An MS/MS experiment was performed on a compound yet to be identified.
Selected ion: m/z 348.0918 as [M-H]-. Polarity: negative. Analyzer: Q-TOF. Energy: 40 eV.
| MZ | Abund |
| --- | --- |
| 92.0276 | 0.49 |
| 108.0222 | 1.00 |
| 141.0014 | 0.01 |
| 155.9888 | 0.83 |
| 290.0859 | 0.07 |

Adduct [M-H]- -> M = 348.0918 + 1.0073 = 349.0991 Da
For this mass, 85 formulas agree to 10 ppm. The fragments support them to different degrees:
C10H19N7O3S2 0.0 ppm, 100%
C16H17FN3O3P -0.2 ppm, 100%
C17H17ClFN3O2 -0.7 ppm, 100%
C14H20FNO6S -1.3 ppm, 100%
C17H19NO5S +2.0 ppm, 100%
Both C17H19NO5S and C10H19N7O3S2 account for the product ions equally. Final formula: C17H19NO5S (+2.0 ppm, RDBE 9).
Product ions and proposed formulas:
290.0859 C15H16NO3S-, loss of C2H2O2
155.9888 C6H4O3S-, loss of C11H14NO2
92.0276 C6H4O-, loss of C11H14NO4S
The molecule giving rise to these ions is Cc1cc(C)cc(N(C)S(=O)(=O)c2ccc(OCC(=O)O)cc2)c1 (C17H19NO5S).
